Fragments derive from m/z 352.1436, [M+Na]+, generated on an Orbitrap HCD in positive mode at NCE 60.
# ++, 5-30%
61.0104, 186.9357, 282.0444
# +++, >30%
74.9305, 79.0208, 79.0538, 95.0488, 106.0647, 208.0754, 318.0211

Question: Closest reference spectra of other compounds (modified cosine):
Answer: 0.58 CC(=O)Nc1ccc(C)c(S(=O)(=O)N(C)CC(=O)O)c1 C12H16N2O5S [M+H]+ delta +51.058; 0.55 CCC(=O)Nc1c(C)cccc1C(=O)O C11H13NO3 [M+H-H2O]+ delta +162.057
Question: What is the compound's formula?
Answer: C18H20FN3O2
